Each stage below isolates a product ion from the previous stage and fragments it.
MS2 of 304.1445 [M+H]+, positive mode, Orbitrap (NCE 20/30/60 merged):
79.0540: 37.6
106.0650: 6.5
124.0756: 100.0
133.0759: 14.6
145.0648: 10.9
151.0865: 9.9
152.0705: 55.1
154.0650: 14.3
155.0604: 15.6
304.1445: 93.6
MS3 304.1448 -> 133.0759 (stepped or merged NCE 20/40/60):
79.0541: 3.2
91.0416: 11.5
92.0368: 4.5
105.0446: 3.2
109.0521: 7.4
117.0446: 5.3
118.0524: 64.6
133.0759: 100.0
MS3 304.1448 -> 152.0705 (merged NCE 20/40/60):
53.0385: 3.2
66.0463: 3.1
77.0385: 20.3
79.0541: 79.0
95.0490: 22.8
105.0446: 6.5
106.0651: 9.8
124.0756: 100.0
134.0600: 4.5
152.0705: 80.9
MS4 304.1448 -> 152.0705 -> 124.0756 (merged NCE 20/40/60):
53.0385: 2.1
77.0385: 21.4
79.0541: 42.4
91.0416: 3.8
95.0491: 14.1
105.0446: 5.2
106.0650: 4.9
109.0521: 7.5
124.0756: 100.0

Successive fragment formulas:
C19H18N3O+ -(C11H9NO)-> C8H9N2+
Formula	C19H17N3O
Smiles	CCc1ccc(C(=O)NN=Cc2ccc3ccccc3c2)nc1
